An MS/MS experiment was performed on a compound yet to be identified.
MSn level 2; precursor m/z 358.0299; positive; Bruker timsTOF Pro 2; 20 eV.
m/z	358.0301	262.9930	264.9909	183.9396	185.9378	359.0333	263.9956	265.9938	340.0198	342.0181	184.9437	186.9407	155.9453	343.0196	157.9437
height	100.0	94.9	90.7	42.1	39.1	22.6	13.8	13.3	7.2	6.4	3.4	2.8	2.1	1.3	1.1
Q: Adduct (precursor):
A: [M+H]+
Q: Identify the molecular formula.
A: C15H12BrN5O
Q: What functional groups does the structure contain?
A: amide; pyridine; pyrazole; aryl bromide
Q: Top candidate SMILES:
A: Cc1cc(NC(=O)c2cncc(Br)c2)n(-c2ccccn2)n1
